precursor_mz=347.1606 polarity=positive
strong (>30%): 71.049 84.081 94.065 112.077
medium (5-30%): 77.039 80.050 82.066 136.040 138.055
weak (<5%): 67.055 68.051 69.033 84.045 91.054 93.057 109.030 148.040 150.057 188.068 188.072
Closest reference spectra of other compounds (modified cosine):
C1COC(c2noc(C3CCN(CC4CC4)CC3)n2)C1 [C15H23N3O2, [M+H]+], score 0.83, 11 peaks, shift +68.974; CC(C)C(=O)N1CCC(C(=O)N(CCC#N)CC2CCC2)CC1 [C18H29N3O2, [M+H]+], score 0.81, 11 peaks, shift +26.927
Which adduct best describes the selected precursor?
[M+H]+
Monoisotopic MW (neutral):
346.1529
Write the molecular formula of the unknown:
C18H22N2O5
Give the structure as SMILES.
O=C(Nc1ccc2c(c1)OCO2)C1CCN(C(=O)C2CCCO2)CC1
Known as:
N-(1,3-dioxaindan-5-yl)-1-(oxolane-2-carbonyl)piperidine-4-carboxamide
Instrument:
Bruker timsTOF Pro 2
Energy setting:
60 eV
CCS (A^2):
185.3
